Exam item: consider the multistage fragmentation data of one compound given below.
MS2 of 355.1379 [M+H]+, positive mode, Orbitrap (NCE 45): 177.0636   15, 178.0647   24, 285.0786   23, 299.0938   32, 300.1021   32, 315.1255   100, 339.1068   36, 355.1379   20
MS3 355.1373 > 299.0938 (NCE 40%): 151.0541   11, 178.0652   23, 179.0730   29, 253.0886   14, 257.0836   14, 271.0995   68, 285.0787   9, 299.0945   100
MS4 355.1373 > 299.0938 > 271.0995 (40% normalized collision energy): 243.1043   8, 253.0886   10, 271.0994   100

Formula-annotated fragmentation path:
C16H18F3N4O2+ -(CH6F2)-> C15H12FN4O2+ -(CO)-> C14H12FN4O+
Composition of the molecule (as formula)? C16H17F3N4O2
What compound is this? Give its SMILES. FC(F)(F)c1cnc(Nc2ccc(OC)c(OC)c2)nc1NC1CC1
